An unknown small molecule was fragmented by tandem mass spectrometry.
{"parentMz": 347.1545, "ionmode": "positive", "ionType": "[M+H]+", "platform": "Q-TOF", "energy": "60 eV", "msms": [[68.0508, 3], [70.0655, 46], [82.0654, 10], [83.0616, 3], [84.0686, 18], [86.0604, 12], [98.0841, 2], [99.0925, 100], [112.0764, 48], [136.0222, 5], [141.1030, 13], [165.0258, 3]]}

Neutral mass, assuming [M+H]+: 347.1545 - 1.0073 = 346.1472 Da.
Elemental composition C17H22N4O2S (+2.5 ppm, RDBE 9), picked from 69 formulas within 10 ppm.
Interpretation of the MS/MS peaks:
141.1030 C7H13N2O+, loss of C10H10N2OS
112.0764 C6H10NO+, loss of C11H13N3OS
99.0925 C5H11N2+, loss of C12H12N2O2S
86.0604 C4H8NO+, loss of C13H15N3OS
84.0686 C4H8N2+, loss of C13H15N2O2S
82.0654 C5H8N+, loss of C12H15N3O2S
70.0655 C4H8N+, loss of C13H15N3O2S
Which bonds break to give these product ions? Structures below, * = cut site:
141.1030 *CN1CCN(C(C)=O)CC1
112.0764 *CCN(CC*)C(C)=O
99.0925 *CN1CCN(*)CC1
84.0686 *N1CCN(*)CC1
Spectrum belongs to 2-(4-acetylpiperazin-1-yl)-N-[2-(1,3-benzothiazol-2-yl)ethyl]acetamide (C17H22N4O2S); structure given as CC(=O)N1CCN(CC(=O)NCCc2nc3ccccc3s2)CC1.
